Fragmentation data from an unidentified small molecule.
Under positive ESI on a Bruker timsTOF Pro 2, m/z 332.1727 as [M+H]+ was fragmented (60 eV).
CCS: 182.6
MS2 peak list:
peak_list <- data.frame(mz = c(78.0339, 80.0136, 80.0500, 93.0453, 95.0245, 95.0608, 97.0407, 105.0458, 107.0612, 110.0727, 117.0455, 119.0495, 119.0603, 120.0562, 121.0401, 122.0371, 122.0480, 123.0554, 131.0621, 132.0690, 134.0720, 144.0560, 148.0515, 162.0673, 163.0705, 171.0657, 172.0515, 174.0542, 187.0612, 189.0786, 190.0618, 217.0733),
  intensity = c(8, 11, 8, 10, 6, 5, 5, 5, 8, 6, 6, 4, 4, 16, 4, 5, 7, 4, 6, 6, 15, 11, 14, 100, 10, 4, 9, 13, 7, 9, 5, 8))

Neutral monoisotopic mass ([M+H]+): 332.1727 - 1.0073 = 331.1654 Da
34 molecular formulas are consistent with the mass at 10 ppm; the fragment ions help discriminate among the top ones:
C16H21N5O3 +3.0 ppm, 100%
C14H18FN9 -4.5 ppm, 91%
C10H22N9O2P +6.1 ppm, 85%
Flag: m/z 97.0407 has no C14H18FN9-derived formula; C16H21N5O3 gives C4H5N2O+.
Best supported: C16H21N5O3, mass error +3.0 ppm, RDBE 9.
Fragment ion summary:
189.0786 C9H9N4O+, loss of C7H13NO2
172.0515 C9H6N3O+, loss of C7H16N2O2
162.0673 C8H8N3O+, loss of C8H14N2O2
148.0515 C7H6N3O+, loss of C9H16N2O2
144.0560 C8H6N3+, loss of C8H16N2O3
134.0720 C7H8N3+, loss of C9H14N2O3
120.0562 C6H6N3+, loss of C10H16N2O3
93.0453 C5H5N2+, loss of C11H17N3O3
80.0136 C4H2NO+, loss of C12H20N4O2
Putative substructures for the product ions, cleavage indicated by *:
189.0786 *c1cnn(-c2ccc(=O)[nH]n2)c1CC
93.0453 *c1cnn(*)c1CC
Result: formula C16H21N5O3, SMILES CCc1c(C(=O)N2CC(C)OC(C)C2)cnn1-c1ccc(=O)[nH]n1
Note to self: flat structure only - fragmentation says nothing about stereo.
